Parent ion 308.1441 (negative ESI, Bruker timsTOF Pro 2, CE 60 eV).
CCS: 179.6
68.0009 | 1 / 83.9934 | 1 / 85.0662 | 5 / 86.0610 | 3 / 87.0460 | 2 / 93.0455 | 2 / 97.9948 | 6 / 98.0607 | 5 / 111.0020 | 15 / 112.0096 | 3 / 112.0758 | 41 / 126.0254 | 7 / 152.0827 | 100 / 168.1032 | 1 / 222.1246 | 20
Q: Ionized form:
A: [M-H]-
Q: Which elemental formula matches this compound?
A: C15H23N3O2S
Q: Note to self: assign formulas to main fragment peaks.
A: 126.0254 C5H6N2S-; 112.0758 C6H10NO-; 111.0020 C4H3N2S-; 97.9948 C3H2N2S-; 85.0662 C5H9O-
Q: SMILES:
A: CCCC(=O)N1CCCC(C(=O)Nc2ncc(CC)s2)C1
